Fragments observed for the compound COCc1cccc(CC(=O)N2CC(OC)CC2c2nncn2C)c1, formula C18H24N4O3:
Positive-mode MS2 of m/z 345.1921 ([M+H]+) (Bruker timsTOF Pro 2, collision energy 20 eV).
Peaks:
[100.0770,2] = C5H10NO+ | [170.0983,4] = C12H12N+ | [183.1247,5] = C8H15N4O+ | [198.0929,5] = C13H12NO+ | [281.1406,6] = C16H17N4O+ | [313.1668,100] = C17H21N4O2+ | [345.1930,31] = C18H25N4O3+
